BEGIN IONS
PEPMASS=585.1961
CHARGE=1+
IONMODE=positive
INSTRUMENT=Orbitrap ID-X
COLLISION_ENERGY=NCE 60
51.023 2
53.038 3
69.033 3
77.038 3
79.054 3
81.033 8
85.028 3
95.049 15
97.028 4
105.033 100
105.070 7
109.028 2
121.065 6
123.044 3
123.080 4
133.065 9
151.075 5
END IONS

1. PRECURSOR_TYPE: [M+H]+
2. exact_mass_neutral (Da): 584.1894
3. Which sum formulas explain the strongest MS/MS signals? 133.065 C9H9O+; 105.033 C7H5O+; 95.049 C6H7O+
4. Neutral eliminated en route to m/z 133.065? C21H24O11
5. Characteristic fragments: 105.033 = benzoyl, 77.038 = phenyl
6. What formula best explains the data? C30H32O12
7. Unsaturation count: 15
8. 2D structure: CC12CC(O)C3CC1(OC1OC(COC(=O)c4ccccc4)C(O)C(O)C1O)C3(COC(=O)c1ccccc1)C(=O)O2
9. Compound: Benzoylalbiflorin
